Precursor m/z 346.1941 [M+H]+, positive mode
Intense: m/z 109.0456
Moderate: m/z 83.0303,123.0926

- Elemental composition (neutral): C19H24FN3O2
- Formula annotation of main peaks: 109.0456 C7H6F+
- Identify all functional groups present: amide, benzene ring, pyrazole, aryl fluoride
- Compound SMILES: Cc1cc(C)n(C(C)C(=O)NC(c2ccc(F)cc2)C2CCCO2)n1
- Which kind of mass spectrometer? Bruker timsTOF Pro 2
- CE: 60 eV
